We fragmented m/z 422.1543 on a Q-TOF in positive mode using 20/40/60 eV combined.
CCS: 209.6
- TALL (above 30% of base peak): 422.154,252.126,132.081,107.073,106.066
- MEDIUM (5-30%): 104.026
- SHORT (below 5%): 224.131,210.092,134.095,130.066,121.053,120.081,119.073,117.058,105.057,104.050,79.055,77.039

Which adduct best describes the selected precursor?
[M+H]+
Possible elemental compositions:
C20H30ClF2NS2 (-1.4 ppm), C23H23N3O3S (+2.4 ppm), C21H25F2N3S2 (+2.9 ppm), C17H24N7O2PS (+4.9 ppm), C18H21ClFN7O2 (+9.7 ppm); 170 CHNOPSFCl formulas within 10 ppm
Molecular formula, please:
C23H23N3O3S
Q: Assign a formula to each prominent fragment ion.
252.126 C16H16N2O+, 132.081 C9H10N+, 107.073 C7H9N+
Notable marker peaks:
77.039 = phenyl
Candidate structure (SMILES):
CN(c1ccccc1)S(=O)(=O)c1ccc(C(=O)NCC2(c3ccncc3)CC2)cc1
